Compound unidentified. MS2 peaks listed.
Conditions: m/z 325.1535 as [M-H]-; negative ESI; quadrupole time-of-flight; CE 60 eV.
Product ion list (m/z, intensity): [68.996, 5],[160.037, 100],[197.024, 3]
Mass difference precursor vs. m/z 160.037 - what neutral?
C10H15NO
Identify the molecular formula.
C17H21F3N2O
RDB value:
7
Which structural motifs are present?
amide, pyridine, trifluoromethyl
Structure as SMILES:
Cc1nc(C(F)(F)F)ccc1C(=O)NC(C)C1CC2CCC1C2
